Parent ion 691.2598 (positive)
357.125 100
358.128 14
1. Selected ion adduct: [2M+Na]+
2. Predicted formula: C17H22N2O3S
3. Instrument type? Bruker timsTOF Pro 2
4. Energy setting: 20 eV
5. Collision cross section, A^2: 256.2
